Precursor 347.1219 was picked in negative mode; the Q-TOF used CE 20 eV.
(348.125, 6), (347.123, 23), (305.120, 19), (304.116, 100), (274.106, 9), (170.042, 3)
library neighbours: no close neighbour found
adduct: [M-H]-
neutral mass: 348.1285
candidate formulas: C13H24N4O3S2 (+0.6 ppm), C13H21F5N2OS (-0.9 ppm), C18H18F2N2O3 (+1.8 ppm), C14H27Cl2FO4 (+6.1 ppm), C17H26Cl2O3 (+9.4 ppm); 85 CHNOPSFCl formulas within 10 ppm
formula: C18H18F2N2O3
fragments: 304.116 C17H16F2NO2-
neutral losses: CHNO (isocyanic acid) to 304.116
groups: alcohol, urea, benzene ring, aryl fluoride
name: 3-(4,6-difluoro-2,3-dihydro-1-benzofuran-3-yl)-1-[(2S)-1-hydroxy-3-phenylpropan-2-yl]urea
smiles: O=C(NC(CO)Cc1ccccc1)NC1COc2cc(F)cc(F)c21
